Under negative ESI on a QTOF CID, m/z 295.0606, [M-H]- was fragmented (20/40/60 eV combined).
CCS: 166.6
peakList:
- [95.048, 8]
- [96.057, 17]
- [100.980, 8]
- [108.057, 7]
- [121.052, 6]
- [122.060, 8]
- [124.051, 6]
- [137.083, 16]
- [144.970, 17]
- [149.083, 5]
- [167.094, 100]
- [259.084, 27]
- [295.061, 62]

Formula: C12H13ClN4O3
Fragments: 259.084 C12H11N4O3-, 167.094 C7H11N4O-, 137.083 C6H9N4-, 100.980 C4H2ClO-, 96.057 C4H6N3-
Name: 4-(5-chlorofuran-2-carbonyl)-2-(3-methyl-1H-1,2,4-triazol-5-yl)morpholine
Smiles: Cc1n[nH]c(C2CN(C(=O)c3ccc(Cl)o3)CCO2)n1
